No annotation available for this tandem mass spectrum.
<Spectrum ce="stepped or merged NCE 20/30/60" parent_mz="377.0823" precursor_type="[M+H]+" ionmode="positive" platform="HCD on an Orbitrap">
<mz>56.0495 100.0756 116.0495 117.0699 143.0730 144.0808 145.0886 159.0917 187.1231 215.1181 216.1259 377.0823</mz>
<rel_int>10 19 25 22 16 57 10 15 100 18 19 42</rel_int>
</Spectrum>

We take [M+H]+, so the intact neutral weighs 377.0823 - 1.0073 = 376.0750 Da.
For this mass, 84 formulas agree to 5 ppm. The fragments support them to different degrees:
C14H15ClF2N4O4 +0.1 ppm, 100%
C13H16N2O11 -1.0 ppm, 100%
C19H18Cl2N2O2 +1.3 ppm, 100%
Coverage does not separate C19H18Cl2N2O2 from C13H16N2O11; the formula is C19H18Cl2N2O2 (+1.3 ppm, RDBE 11).
Which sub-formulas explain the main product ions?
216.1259 C13H16N2O+, loss of C6H3Cl2O
187.1231 C12H15N2+, loss of C7H4Cl2O2
144.0808 C10H10N+, loss of C9H9Cl2NO2
117.0699 C9H9+, loss of C10H10Cl2N2O2
116.0495 C8H6N+, loss of C11H13Cl2NO2
Substructure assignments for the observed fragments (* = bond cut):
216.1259 *C(C)C(=O)NN=C1CCCc2ccccc21
144.0808 *N=C1CCCc2ccccc21
117.0699 *CCCc1ccccc1*
Identified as CC(Oc1ccc(Cl)cc1Cl)C(=O)NN=C1CCCc2ccccc21 (molecular formula C19H18Cl2N2O2).
